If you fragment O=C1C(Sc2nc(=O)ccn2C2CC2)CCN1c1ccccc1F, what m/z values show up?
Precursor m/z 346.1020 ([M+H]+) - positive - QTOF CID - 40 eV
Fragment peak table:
x = [273.090,235.053,212.034,210.039,195.022,178.067,176.051,169.043,167.028,164.087,150.072,137.072,135.053,124.056,122.041,110.060]
intensity = [6.0,5.0,6.4,97.2,7.8,46.4,4.5,13.1,9.0,9.6,23.1,20.9,11.5,100.0,31.4,28.2]
